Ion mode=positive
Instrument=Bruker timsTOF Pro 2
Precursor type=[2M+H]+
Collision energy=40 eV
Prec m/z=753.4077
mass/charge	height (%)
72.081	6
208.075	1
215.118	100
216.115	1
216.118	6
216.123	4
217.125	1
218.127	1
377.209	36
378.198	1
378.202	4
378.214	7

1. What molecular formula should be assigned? C21H24N6O
2. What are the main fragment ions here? 377.209 C21H25N6O+, 215.118 C13H15N2O+, 72.081 C4H10N+
3. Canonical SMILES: CN(C)CCn1cc(C(=O)NCCNc2ncccc2C#N)c2ccccc21
